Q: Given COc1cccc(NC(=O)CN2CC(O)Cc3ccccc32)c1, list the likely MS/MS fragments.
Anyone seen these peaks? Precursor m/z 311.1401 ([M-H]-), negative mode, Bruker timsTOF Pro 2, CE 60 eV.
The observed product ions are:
80.027=2
107.038=100 "C6H5NO-"
116.051=3 "C8H6N-"
122.062=17 "C7H8NO-"
134.025=6 "C7H4NO2-"
